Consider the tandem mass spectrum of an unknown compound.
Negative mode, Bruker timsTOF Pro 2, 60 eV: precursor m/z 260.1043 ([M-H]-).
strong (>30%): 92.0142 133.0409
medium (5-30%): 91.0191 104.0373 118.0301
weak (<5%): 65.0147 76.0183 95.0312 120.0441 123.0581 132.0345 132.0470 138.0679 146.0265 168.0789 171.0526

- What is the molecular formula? C13H15N3O3
- Deduced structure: Oc1cccc(-c2noc(CNC3CCOC3)n2)c1
